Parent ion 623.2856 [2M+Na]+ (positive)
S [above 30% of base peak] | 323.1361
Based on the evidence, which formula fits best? C17H20N2O3. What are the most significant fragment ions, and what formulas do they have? 323.1361 C17H20N2NaO3+. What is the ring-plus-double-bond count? 9. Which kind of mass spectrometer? Bruker timsTOF Pro 2. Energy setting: 20 eV. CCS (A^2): 250.9.
